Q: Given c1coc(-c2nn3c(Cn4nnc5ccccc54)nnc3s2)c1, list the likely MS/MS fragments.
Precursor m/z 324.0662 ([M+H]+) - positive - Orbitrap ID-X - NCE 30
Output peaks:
tall [above 30% of base peak] | 83.9901; 205.0180 [C8H5N4OS+]; 206.0258 [C8H6N4OS+]
medium [5-30%] | 108.0317; 110.9898; 119.0603; 145.0634; 203.0388
